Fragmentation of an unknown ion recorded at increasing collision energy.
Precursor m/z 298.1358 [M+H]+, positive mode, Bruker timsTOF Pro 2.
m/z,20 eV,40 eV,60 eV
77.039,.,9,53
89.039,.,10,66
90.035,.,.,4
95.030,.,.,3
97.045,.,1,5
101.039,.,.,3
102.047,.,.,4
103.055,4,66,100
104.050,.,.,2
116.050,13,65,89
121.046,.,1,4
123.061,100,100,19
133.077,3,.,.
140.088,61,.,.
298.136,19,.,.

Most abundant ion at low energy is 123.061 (C8H8F+); at high energy it is 103.055 (C8H7+).
Q: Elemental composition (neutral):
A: C17H16FN3O
Q: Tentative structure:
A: N#Cc1ccc(CNC(=O)NCCc2cccc(F)c2)cc1
